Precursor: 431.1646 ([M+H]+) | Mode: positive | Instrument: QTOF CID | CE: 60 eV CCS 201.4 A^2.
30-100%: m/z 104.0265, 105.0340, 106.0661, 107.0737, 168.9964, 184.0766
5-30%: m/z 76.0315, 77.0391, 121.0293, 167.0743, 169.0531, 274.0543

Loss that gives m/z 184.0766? C10H17NO4S
Indicative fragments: 105.0340 = benzoyl, 77.0391 = phenyl
So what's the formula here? C22H26N2O5S
Note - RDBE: 11
Structure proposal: O=S(=O)(c1cccc(C(=O)N2CCC(C(=O)OCC)CC2)c1)N(C)c1ccccc1
